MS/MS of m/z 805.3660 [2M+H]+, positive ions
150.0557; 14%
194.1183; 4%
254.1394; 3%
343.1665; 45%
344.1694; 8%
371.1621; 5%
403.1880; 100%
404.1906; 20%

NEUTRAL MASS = 402.1791
FORMULA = C21H26N2O6
FRAGMENTS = 403.1880 C21H27N2O6+; 371.1621 C20H23N2O5+; 343.1665 C19H23N2O4+; 254.1394 C13H20NO4+; 194.1183 C11H16NO2+; 150.0557 C8H8NO2+
GROUPS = ester; amide; lactam; methoxy; benzene ring
SMILES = COC(=O)C1(NC(=O)C2CC(=O)N(c3ccc4c(c3)OCO4)C2)CCC(C)CC1
INSTRUMENT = Bruker timsTOF Pro 2
COLLISION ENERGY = stepped 20/40/60 eV
CCS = 281.2
